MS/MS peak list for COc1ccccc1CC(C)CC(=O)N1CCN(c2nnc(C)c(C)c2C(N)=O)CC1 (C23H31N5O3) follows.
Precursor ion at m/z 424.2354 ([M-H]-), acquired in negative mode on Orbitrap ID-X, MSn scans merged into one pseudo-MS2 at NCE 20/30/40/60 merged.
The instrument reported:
{41.9980, 999}
{148.0877, 108}
{424.2351, 87}
{191.1296, 81}
{122.0722, 78}
{134.0723, 36}
